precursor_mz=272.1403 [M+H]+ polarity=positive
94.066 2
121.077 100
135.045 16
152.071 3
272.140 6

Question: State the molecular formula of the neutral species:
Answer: C15H17N3O2
Question: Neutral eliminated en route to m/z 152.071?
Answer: C7H8N2
Question: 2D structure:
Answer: c1cc(CNC2CCCc3cn[nH]c32)c2c(c1)OCO2
Question: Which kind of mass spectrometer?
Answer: Bruker timsTOF Pro 2
Question: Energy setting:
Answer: 20 eV
